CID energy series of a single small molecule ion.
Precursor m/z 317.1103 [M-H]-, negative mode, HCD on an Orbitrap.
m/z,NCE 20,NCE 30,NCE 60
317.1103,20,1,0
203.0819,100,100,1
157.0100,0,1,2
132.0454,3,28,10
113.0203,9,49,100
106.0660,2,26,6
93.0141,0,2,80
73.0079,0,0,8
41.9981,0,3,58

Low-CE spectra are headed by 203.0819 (C11H11N2O2-); high-CE spectra are headed by 113.0203 (C6H3F2-).
So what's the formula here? C17H16F2N2O2. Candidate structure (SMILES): CCNC(=O)c1ccc(C)c(NC(=O)c2cccc(F)c2F)c1.
